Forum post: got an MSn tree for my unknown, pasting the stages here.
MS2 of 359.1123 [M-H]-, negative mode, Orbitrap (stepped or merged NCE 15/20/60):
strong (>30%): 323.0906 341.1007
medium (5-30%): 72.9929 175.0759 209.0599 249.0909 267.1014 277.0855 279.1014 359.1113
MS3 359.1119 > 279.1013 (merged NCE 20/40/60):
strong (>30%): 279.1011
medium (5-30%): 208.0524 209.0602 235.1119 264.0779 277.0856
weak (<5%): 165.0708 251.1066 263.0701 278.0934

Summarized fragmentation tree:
C19H19O7- -(CH4O4)-> C18H15O3-
{"formula": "C19H20O7", "class": "Benzenoids > Tetralins", "smiles": "CC1CC(=O)C2C(O)(C1)CC(O)C13OC21C(=O)c1cccc(O)c1C3O"}
